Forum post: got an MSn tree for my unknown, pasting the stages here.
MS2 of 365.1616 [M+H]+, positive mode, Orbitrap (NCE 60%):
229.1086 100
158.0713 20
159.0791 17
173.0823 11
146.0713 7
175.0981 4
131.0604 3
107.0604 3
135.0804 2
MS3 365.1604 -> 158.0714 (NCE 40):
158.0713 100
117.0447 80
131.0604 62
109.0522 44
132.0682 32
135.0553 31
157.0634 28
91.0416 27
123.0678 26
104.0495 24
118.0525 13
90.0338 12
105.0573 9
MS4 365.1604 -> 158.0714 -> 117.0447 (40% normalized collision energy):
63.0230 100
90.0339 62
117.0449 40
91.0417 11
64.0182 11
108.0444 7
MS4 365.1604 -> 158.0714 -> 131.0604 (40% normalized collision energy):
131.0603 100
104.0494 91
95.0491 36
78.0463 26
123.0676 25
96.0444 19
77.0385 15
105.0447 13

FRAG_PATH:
C20H21N4O3+ -(C11H13NO3)-> C9H8N3+ -(C2H3N)-> C7H5N2+
C20H21N4O3+ -(C11H13NO3)-> C9H8N3+ -(CHN)-> C8H7N2+
- Formula: C20H20N4O3
- Proposed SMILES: COc1ccc2c(c1)CC(C(=O)NCc1ccnc(-n3ccnc3)c1)CO2
